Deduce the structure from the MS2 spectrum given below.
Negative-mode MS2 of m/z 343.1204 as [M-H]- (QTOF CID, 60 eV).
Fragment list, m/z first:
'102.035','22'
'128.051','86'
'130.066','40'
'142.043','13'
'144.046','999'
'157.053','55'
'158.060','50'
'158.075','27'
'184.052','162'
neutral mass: 344.1273
precursor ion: C20H15N4O2-
formula: C20H16N4O2
rdbe: 15
smiles: c1cc(-c2cc[nH]n2)ccc1NC(=O)Cn1ccc(=O)c2ccccc21
